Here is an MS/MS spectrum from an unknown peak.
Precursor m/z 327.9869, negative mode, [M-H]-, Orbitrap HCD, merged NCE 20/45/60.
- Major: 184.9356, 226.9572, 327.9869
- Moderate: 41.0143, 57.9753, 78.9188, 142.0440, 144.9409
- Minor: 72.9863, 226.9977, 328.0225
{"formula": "C10H12BrN5OS", "smiles": "CC(C)c1nnc(NC(=O)Cn2cc(Br)cn2)s1"}
